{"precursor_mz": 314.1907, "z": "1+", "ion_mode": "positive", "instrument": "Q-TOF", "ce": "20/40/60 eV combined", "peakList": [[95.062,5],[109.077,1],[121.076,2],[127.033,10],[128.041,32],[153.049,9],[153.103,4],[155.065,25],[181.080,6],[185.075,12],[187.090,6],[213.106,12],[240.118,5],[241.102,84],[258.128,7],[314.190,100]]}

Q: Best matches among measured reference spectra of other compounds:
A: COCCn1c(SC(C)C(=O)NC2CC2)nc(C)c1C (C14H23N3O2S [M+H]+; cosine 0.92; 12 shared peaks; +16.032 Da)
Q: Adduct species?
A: [M+H]+
Q: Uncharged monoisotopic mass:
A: 313.1824
Q: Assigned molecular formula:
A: C15H27N3O2S
Q: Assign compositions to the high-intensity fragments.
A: 258.128 C11H20N3O2S+; 241.102 C11H17N2O2S+; 213.106 C10H17N2OS+; 185.075 C8H13N2OS+; 155.065 C7H11N2S+; 153.049 C7H9N2S+; 128.041 C5H8N2S+; 127.033 C5H7N2S+
Q: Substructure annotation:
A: amide; methoxy; thioether; imidazole
Q: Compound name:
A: N-tert-butyl-2-{[1-(2-methoxyethyl)-4,5-dimethyl-1H-imidazol-2-yl]sulfanyl}propanamide
Q: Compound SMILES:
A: COCCn1c(SC(C)C(=O)NC(C)(C)C)nc(C)c1C
